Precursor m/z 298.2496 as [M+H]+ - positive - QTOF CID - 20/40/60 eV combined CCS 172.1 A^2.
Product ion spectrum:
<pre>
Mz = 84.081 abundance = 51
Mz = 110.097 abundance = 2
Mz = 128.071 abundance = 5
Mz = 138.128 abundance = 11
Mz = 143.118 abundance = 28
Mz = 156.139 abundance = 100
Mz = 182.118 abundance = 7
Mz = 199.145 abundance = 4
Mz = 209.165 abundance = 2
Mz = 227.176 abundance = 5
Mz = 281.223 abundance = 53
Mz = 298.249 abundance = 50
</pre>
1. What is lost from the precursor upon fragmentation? H3N (ammonia) to 281.223
2. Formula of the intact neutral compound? C16H31N3O2
3. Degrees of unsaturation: 3
4. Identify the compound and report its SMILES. CCC(N)(CC)CNC(=O)N1CCCC(OC2CCC2)C1
5. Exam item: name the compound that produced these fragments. N-(2-amino-2-ethylbutyl)-3-cyclobutoxypiperidine-1-carboxamide
